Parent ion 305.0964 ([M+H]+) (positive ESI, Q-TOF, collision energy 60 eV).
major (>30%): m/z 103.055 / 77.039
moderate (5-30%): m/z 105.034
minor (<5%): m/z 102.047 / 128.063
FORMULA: C15H16N2O3S
GROUPS: sulfonamide; benzene ring; alkyne
SMILES: C#CCN(Cc1ncc(-c2ccccc2)o1)S(=O)(=O)CC
